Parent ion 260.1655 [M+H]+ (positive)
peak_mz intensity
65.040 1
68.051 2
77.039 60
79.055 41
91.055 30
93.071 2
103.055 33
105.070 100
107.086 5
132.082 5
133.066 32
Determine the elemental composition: C16H21NO2
Any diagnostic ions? 77.039 = phenyl
Molecular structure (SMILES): Cc1ccc(C(=O)N2C3CCC2CC(O)C3)cc1C
Instrument: Bruker timsTOF Pro 2
Which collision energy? 60 eV
